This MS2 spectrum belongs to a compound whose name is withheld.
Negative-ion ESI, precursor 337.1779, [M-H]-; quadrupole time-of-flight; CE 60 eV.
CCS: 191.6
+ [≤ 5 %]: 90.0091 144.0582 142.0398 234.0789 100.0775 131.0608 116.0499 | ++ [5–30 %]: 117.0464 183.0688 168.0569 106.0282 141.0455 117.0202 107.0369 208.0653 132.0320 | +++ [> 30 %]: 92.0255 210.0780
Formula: C18H22N6O
Smiles: CC(C)(C)C(=O)NCCNc1ncnc2c1ncn2-c1ccccc1
